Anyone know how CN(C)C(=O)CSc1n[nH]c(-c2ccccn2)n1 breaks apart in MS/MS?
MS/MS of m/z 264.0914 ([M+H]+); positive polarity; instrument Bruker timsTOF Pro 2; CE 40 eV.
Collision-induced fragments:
MZ=78.0345 intensity=20 ion=C5H4N+
MZ=90.0379 intensity=10 ion=C3H8NS+
MZ=92.0501 intensity=11
MZ=105.0456 intensity=100
MZ=118.0330 intensity=4 ion=C4H8NOS+
MZ=119.0611 intensity=3
MZ=122.0063 intensity=8
MZ=132.0567 intensity=42
MZ=147.0677 intensity=6 ion=C7H7N4+
MZ=163.0334 intensity=9
MZ=191.0395 intensity=26 ion=C8H7N4S+
MZ=219.0333 intensity=4 ion=C9H7N4OS+
CCS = 157.5
